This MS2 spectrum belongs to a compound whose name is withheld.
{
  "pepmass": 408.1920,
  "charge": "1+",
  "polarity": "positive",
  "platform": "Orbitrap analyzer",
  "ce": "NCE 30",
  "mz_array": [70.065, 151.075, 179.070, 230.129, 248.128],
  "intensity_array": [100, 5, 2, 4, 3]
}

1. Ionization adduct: [M+H]+
2. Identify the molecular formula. C23H25N3O4
3. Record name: 2-(3,5-DIMETHOXYPHENYL)-1-{2-[3-(4-METHYLPHENYL)-1,2,4-OXADIAZOL-5-YL]PYRROLIDIN-1-YL}ETHAN-1-ONE
4. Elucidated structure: COc1cc(CC(=O)N2CCCC2c2nc(-c3ccc(C)cc3)no2)cc(OC)c1
